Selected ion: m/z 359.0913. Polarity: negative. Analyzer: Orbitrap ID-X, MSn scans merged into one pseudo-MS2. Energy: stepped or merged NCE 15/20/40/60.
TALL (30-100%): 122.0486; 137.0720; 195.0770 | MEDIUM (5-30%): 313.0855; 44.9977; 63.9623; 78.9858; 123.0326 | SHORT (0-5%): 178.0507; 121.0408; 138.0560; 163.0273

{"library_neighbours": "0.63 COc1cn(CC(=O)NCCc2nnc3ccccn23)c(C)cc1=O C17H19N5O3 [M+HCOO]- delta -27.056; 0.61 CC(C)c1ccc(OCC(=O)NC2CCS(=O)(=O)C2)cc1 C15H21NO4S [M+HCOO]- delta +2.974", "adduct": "[M+HCOO]-", "neutral_mass": "314.0936", "candidate_formulas": "C13H18N2O5S (-1.7 ppm), C9H14F4N6S (-1.9 ppm), C12H24FO2PS2 (-2.7 ppm), C11H15ClF4N4 (+3.1 ppm), C19H16F2S (-3.1 ppm); 31 CHNOPSFCl formulas within 5 ppm", "formula": "C13H18N2O5S", "precursor_ion": "C14H19N2O7S-", "fragments": "313.0855 C13H17N2O5S-, 195.0770 C9H11N2O3-, 137.0720 C7H9N2O-, 78.9858 CH3O2S-, 63.9623 O2S-", "neutral_losses": "CH2O2 (formic acid from the adduct) to 313.0855", "smiles": "COc1cn(CC(=O)NC2CCS(=O)(=O)C2)c(C)cc1=O"}
